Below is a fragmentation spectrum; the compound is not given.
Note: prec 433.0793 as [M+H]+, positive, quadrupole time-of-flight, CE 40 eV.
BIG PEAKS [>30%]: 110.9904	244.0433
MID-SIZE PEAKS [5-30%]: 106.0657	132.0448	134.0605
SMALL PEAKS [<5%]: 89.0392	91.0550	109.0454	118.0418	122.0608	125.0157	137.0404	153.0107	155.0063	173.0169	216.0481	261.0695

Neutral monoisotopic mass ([M+H]+): 433.0793 - 1.0073 = 432.0720 Da
formula_candidates=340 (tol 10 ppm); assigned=C21H18ClFN2O3S; error=+2.2 ppm; rdbe=13
Fragment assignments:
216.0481 C12H10NOS+, loss of C9H9ClFNO2
155.0063 C8H5ClF+, loss of C13H14N2O3S
134.0605 C8H8NO+, loss of C13H11ClFNO2S
132.0448 C8H6NO+, loss of C13H13ClFNO2S
125.0157 C7H6Cl+, loss of C14H13FN2O3S; chlorobenzyl
110.9904 C5H3OS+, loss of C16H16ClFN2O2
109.0454 C7H6F+, loss of C14H13ClN2O3S; fluorobenzyl
Assign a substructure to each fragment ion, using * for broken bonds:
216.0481 *c1ccc(CNC(=O)c2cccs2)cc1
155.0063 *CC(*)c1ccc(Cl)c(F)c1
110.9904 *C(=O)c1cccs1
Top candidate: N-[(4-{[1-(4-chloro-3-fluorophenyl)-2-hydroxyethyl]carbamoyl}phenyl)methyl]thiophene-2-carboxamide, C21H18ClFN2O3S, SMILES O=C(NC(CO)c1ccc(Cl)c(F)c1)c1ccc(CNC(=O)c2cccs2)cc1
